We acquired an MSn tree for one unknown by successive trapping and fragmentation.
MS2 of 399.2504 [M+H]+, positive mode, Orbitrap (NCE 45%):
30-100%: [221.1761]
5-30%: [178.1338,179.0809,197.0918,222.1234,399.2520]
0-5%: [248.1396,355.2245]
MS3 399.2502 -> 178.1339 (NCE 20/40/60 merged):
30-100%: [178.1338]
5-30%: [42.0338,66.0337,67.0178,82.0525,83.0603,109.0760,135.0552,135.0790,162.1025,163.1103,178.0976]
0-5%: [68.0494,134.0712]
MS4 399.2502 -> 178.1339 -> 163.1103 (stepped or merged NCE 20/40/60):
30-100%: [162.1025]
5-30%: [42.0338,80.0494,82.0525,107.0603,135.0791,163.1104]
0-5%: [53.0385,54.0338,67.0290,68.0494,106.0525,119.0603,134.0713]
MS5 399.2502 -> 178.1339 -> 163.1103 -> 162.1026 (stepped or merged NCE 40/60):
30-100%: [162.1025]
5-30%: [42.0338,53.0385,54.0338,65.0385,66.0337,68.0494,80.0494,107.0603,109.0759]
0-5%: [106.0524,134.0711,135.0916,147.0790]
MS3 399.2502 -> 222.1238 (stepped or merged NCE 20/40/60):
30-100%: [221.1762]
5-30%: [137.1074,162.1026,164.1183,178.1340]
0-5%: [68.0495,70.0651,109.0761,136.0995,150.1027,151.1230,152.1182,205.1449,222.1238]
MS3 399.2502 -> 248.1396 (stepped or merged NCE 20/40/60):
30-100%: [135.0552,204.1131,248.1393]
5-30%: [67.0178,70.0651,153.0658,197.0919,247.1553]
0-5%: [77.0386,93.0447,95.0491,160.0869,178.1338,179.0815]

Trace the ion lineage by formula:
C21H31N6O2+ -(C11H15N3O2)-> C10H16N3+ -(CH3)-> C9H13N3+ -(H)-> C9H12N3+
C21H31N6O2+ -(C10H15N3)-> C11H16N3O2+
C21H31N6O2+ -(C8H13N3)-> C13H18N3O2+
Formula	C21H30N6O2
Smiles	Cc1cc(N2CCN(C(=O)c3n[nH]c4c3CC(C)OC4C)CC2)nc(C(C)C)n1
